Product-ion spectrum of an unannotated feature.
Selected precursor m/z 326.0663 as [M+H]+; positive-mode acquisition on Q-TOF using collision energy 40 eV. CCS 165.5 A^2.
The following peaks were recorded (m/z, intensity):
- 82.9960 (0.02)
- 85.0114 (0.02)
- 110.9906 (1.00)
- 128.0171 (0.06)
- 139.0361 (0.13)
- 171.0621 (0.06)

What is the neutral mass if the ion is [M+H]+? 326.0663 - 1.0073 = 325.0590 Da.
Got 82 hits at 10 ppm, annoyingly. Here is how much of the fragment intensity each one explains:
C10H11N7O4S -0.9 ppm, 100%
C15H13F2NO3S +1.9 ppm, 100%
C9H15N3O8S +3.2 ppm, 100%
Candidates C15H13F2NO3S and C10H11N7O4S share identical fragment coverage; final call C15H13F2NO3S (+1.9 ppm, RDBE 9).
MS2 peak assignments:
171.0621 C9H9F2O+, loss of C6H5NO2S
139.0361 C8H5F2+, loss of C7H9NO3S
Rough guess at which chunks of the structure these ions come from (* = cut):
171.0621 *C(=O)C(*)(C)c1cc(F)ccc1F
139.0361 *C(*)(C)c1cc(F)ccc1F
Everything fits N(C(=O)c1cccs1)C(C)(C(=O)OC)c1cc(F)ccc1F, a C15H13F2NO3S molecule.
